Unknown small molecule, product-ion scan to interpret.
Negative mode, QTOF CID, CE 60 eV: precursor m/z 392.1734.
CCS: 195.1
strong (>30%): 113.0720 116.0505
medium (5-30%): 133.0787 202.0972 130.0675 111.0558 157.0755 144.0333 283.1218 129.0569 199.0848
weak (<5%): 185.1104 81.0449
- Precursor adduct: [M+HCOO]-
- Anyone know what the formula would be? C17H22FN5O2
- Candidate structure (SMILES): Cc1ccn(-c2ccccc2CNC(=O)NC(C)C(=O)NCCF)n1
